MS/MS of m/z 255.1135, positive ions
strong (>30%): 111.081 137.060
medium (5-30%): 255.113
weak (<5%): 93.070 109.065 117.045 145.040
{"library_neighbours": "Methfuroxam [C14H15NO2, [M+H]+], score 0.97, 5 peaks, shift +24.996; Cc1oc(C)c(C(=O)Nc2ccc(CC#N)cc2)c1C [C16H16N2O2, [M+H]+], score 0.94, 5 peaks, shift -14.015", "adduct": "[M+H]+", "formula": "C15H14N2O2", "fragments": "145.040 C8H5N2O+; 137.060 C8H9O2+; 111.081 C7H11O+", "groups": "amide; nitrile; benzene ring; furan", "smiles": "Cc1oc(C)c(C(=O)Nc2cccc(C#N)c2)c1C", "instrument": "Bruker timsTOF Pro 2", "collision_energy": "20 eV", "ccs": "163.3"}
